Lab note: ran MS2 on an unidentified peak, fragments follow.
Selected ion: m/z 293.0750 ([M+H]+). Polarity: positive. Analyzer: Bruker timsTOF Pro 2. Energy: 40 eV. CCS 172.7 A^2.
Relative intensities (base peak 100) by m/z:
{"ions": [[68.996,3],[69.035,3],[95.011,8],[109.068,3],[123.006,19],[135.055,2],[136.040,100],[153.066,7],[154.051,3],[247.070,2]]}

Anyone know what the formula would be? C11H11F3N2O4. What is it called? 3-[(5-cyclopropyl-1,2-oxazol-3-yl)formamido]-4,4,4-trifluorobutanoic acid. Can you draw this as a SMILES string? FC(F)(F)C(CC(=O)O)NC(=O)c1cc(C2CC2)on1.
